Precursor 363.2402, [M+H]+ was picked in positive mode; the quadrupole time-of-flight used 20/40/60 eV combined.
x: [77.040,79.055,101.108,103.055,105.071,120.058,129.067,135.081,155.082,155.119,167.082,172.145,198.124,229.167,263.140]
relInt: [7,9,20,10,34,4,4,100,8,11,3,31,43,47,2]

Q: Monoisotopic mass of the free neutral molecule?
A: 362.2318
Q: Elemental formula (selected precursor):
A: C19H31N4O3+
Q: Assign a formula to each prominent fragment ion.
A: 229.167 C10H21N4O2+; 198.124 C9H16N3O2+; 135.081 C9H11O+
Q: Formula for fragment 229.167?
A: C10H21N4O2+
Q: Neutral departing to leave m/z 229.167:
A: C9H10O
Q: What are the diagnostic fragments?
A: 77.040 = phenyl
Q: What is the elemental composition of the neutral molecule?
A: C19H30N4O3
Q: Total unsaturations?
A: 7
Q: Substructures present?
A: amide; methoxy; tertiary amine; urea; benzene ring; piperazine
Q: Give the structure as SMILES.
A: COc1ccccc1C(C)N(C)C(=O)NCCC(=O)N1CCN(C)CC1
